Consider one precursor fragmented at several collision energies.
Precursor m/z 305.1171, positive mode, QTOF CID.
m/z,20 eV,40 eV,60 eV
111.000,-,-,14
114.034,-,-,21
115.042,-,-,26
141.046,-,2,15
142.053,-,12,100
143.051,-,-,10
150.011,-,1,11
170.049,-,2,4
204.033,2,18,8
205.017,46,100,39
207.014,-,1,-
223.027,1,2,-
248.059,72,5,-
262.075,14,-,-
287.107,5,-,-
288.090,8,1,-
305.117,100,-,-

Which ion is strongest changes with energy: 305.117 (C15H18ClN4O+) at the low end, 142.053 (C9H6N2+) at the high end.
By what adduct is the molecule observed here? [M+H]+. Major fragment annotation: 262.075 C13H13ClN3O+, 248.059 C12H11ClN3O+, 205.017 C10H6ClN2O+, 204.033 C10H7ClN3+, 142.053 C9H6N2+, 111.000 C6H4Cl+. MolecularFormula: C15H17ClN4O. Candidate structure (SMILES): CC1CN(C(=O)c2ccn(-c3cccc(Cl)c3)n2)CCN1.
